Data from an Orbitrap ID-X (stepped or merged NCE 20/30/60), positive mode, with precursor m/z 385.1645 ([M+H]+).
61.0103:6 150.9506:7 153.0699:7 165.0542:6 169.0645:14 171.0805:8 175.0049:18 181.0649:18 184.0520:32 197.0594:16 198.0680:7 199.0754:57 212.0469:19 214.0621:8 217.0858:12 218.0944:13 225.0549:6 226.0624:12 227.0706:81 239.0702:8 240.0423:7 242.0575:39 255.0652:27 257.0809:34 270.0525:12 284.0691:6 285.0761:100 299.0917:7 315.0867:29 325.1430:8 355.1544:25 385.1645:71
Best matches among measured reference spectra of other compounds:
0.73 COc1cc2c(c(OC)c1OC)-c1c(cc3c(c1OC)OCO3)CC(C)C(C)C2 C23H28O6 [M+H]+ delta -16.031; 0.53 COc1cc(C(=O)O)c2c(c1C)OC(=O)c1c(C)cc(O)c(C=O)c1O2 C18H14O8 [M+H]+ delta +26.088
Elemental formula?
C22H24O6
Assign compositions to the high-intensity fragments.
285.0761 C16H13O5+, 257.0809 C15H13O4+, 242.0575 C14H10O4+, 227.0706 C14H11O3+, 199.0754 C13H11O2+
Molecule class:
Tannins / Hydrolyzable tannins
Biosynthetic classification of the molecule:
Shikimates and Phenylpropanoids; Lignans
Write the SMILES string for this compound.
COc1c2c(cc3c1-c1c(cc4c(c1OC)OCO4)CC(C)C(C)C3)OCO2
Proposed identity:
Schizandrin C
